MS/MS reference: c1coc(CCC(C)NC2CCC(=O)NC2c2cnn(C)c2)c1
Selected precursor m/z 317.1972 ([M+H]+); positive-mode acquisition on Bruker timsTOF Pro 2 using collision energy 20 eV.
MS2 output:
81.033	11	C5H5O+
121.066	11	C8H9O+
123.081	12	C8H11O+
178.098	100	C9H12N3O+
206.130	22	C11H16N3O+
258.160	12	C15H20N3O+
300.171	35	C17H22N3O2+
317.198	67	C17H25N4O2+
CCS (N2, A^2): 173.9
